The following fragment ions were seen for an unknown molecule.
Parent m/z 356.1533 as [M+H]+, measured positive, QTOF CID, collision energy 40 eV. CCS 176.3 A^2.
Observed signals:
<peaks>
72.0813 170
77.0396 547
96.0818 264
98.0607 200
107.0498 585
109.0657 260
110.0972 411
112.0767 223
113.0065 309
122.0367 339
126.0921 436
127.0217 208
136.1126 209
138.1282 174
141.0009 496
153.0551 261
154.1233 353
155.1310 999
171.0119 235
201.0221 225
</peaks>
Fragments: 155.1310 C9H17NO+, 154.1233 C9H16NO+, 141.0009 C6H5O2S+, 126.0921 C7H12NO+, 122.0367 C7H6O2+, 110.0972 C7H12N+, 107.0498 C7H7O+, 77.0396 C6H5+
Diagnostic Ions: 77.0396 = phenyl
Formula: C17H25NO5S
Smiles: COc1cccc(OC)c1S(=O)(=O)N1CC(C)(C)OC2CCCC21
